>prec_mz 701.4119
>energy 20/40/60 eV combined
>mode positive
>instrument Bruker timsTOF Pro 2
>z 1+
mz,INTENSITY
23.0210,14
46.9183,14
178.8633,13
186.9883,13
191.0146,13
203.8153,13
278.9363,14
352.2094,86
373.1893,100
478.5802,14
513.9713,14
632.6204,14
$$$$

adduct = [2M+H]+
neutral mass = 350.2006
formula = C19H27FN2O3
